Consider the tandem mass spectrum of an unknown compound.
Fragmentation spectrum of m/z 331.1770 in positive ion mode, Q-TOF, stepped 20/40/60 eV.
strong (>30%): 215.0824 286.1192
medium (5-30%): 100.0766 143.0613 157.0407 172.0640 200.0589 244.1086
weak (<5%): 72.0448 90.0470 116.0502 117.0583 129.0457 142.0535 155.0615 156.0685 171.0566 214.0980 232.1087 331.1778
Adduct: [M+H]+
Exact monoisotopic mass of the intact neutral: 330.1692
Molecular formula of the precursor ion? C17H23N4O3+
Annotate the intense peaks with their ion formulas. 286.1192 C15H16N3O3+, 244.1086 C13H14N3O2+, 215.0824 C12H11N2O2+, 200.0589 C11H8N2O2+, 143.0613 C9H7N2+
Formula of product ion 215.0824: C12H11N2O2+
Which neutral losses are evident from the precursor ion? C2H7N (dimethylamine or ethylamine) to 286.1192
Molecular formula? C17H22N4O3
rdbe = 9
Does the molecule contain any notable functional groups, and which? amide, methoxy, benzene ring, pyrazole
Elucidated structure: C(CC(=O)N(C)C)NC(=O)c1ccn(-c2cc(C)ccc2OC)n1
